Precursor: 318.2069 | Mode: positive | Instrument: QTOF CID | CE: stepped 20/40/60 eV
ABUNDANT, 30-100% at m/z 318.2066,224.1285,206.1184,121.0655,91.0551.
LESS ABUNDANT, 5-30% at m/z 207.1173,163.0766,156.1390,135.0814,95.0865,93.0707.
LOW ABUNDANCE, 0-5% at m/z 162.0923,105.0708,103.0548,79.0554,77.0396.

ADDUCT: [M+H]+
NEUTRAL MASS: 317.1991
FORMULA: C19H27NO3
FRAGMENTS: 206.1184 C12H16NO2+; 121.0655 C8H9O+; 91.0551 C7H7+
SMILES: COc1ccccc1CCC(=O)N1CCOCC12CCCCC2
